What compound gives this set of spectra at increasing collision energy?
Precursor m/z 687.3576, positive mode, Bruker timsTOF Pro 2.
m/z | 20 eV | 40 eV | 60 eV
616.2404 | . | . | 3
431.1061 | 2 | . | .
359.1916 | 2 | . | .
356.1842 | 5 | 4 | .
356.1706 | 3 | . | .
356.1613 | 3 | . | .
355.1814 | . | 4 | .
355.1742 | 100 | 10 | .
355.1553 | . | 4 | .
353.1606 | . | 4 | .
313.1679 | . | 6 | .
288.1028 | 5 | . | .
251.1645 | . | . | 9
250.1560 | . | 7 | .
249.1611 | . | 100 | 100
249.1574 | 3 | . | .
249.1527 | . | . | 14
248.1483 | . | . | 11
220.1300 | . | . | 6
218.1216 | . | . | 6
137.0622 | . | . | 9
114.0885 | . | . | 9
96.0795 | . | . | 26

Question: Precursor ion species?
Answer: [2M+Na]+
Question: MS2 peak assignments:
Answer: 355.1742 C17H24N4NaO3+; 96.0795 C4H11NNa+
Question: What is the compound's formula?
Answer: C17H24N4O3
Question: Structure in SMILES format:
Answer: Cc1nc(CN2CCCC(NC(=O)c3occc3C(C)C)C2)no1
Question: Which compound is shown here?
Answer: N-{1-[(5-methyl-1,2,4-oxadiazol-3-yl)methyl]piperidin-3-yl}-3-(propan-2-yl)furan-2-carboxamide
